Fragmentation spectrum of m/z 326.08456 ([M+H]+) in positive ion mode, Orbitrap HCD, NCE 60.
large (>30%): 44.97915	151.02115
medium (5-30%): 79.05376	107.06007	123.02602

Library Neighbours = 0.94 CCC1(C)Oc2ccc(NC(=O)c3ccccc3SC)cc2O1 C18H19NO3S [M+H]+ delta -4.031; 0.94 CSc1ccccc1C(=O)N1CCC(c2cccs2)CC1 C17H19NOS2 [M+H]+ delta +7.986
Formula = C18H15NO3S
Precursor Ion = C18H16NO3S+
Fragments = 151.02115 C8H7OS+, 123.02602 C7H7S+, 79.05376 C6H7+, 44.97915 CHS+
Smiles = CSc1ccccc1C(=O)OCc1cc(-c2ccccc2)on1
